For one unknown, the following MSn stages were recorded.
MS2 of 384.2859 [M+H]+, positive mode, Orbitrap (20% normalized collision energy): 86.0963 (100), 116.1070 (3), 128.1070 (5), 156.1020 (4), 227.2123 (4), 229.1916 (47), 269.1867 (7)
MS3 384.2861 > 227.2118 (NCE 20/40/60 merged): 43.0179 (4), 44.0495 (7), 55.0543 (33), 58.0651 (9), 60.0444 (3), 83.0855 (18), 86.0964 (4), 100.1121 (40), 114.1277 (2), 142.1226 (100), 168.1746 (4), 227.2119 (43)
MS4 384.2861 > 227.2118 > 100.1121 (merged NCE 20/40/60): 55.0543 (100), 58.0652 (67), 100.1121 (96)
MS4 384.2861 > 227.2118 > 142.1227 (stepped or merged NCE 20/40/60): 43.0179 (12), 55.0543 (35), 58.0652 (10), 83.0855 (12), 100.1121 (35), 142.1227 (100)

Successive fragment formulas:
C20H38N3O4+ -(C7H11NO3)-> C13H27N2O+ -(C7H13NO)-> C6H14N+
C20H38N3O4+ -(C7H11NO3)-> C13H27N2O+ -(C5H11N)-> C8H16NO+
formula	C20H37N3O4
name	Calpain inhibitor I
smiles	CCCCC(C=O)NC(=O)C(CC(C)C)NC(=O)C(CC(C)C)NC(C)=O
